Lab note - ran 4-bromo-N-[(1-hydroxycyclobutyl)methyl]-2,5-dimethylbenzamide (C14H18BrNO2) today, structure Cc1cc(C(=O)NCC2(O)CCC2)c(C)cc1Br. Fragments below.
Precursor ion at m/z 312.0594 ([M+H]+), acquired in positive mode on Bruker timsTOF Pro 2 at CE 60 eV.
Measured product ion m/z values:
strong (above 30% of base peak)	78.0463 / 103.0547 / 104.0622
medium (5-30%)	77.0386 / 182.9804
weak (below 5%)	102.0468 / 210.9759
Collision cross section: 165.8
